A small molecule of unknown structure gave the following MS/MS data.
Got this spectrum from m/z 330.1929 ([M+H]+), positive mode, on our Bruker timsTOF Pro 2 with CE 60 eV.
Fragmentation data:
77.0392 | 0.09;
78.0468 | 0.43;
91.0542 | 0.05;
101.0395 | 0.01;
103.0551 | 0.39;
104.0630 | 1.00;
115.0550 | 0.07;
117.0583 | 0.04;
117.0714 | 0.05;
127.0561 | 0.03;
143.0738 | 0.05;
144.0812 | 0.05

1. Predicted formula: C17H23N5O2
2. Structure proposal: CC(NC(=O)NC(C)C1CCOC1)c1ccc(-n2ccnn2)cc1
3. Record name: 3-[1-(oxolan-3-yl)ethyl]-1-{1-[4-(1H-1,2,3-triazol-1-yl)phenyl]ethyl}urea
